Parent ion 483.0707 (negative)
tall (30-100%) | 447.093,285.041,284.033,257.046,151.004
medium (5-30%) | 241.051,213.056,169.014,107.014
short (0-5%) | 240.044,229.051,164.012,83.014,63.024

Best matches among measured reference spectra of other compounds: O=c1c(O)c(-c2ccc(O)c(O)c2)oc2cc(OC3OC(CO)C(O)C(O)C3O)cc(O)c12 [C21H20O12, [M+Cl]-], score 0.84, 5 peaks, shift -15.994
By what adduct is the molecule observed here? [M+Cl]-
What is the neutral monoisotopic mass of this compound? 448.1006
Determine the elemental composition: C21H20O11
Interpreted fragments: 447.093 C21H19O11-; 285.041 C15H9O6-; 284.033 C15H8O6-; 257.046 C14H9O5-; 151.004 C7H3O4-
Do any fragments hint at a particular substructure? 151.004 = flavonoid A-ring RDA ion (1,3A-)
Biosynthetic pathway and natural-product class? Shikimates and Phenylpropanoids; Flavonoids; Flavonols
Translate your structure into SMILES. OC1C(Oc2cc(O)c3c(=O)c(O)c(-c4ccc(O)cc4)oc3c2)OC(CO)C(O)C1O
It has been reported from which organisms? Sedum sarmentosum, Maclura pomifera, Maclura cochinchinensis and 29 more
Instrument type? Orbitrap ID-X
Which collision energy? stepped or merged NCE 15/20/60
